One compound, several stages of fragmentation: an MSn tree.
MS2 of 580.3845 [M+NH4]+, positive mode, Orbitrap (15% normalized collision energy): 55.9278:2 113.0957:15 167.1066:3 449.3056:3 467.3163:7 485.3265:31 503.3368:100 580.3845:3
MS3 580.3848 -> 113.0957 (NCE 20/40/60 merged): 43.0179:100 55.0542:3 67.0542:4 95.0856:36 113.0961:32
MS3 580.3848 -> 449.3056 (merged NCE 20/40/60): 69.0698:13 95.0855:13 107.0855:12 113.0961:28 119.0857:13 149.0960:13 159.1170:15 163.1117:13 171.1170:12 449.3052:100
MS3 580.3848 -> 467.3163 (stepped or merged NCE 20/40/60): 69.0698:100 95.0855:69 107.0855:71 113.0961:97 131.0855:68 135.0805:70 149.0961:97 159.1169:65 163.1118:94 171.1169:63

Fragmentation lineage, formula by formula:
C32H54NO8+ -(C25H41NO7)-> C7H13O+
C32H54NO8+ -(C2H13NO5)-> C30H41O3+
C32H54NO8+ -(C2H11NO4)-> C30H43O4+
formula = C32H50O8
np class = Terpenoids > Triterpenoids
name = Cucurbitacin IIa
smiles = CC(=O)OC(C)(C)CCC(=O)C(C)(O)C1C(O)CC2(C)C3CC=C4C(CC(O)C(O)C4(C)C)C3(C)C(=O)CC12C
main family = Cucurbitaceae
